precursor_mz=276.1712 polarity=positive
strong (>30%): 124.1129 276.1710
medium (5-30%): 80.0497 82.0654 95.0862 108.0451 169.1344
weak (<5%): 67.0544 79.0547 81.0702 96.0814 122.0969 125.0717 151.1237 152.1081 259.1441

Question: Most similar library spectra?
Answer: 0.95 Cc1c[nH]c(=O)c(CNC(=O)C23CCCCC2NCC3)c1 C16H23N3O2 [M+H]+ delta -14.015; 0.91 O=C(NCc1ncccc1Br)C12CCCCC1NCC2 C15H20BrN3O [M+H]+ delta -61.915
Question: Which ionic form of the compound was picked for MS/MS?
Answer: [M+H]+
Question: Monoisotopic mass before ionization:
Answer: 275.1634
Question: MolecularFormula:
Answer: C15H21N3O2
Question: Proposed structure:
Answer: O=C(NCc1ccc[nH]c1=O)C12CCCCC1NCC2
Question: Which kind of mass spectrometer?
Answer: Bruker timsTOF Pro 2
Question: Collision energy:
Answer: 20/40/60 eV combined
Question: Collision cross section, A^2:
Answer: 165.3
